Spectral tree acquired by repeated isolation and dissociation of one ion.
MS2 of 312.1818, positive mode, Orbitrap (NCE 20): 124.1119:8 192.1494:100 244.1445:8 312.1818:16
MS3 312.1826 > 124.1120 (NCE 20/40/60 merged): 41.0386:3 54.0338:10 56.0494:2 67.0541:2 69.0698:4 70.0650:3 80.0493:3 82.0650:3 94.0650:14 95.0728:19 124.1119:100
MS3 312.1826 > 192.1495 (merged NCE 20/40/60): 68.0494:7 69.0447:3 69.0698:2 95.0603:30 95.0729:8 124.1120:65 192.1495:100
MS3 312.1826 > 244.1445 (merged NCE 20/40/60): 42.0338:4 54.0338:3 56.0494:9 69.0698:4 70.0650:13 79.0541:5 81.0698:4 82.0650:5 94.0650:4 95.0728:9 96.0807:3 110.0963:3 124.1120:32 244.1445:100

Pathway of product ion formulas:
C17H22N5O+ -(C9H8N4O)-> C8H14N+
C17H22N5O+ -(C6H4N2O)-> C11H18N3+
C17H22N5O+ -(C3H4N2)-> C14H18N3O+
Adduct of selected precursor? [M+H]+
Write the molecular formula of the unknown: C17H21N5O
Translate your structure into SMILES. N#Cc1ccnc(OCC2CCN(CCn3cccn3)CC2)c1
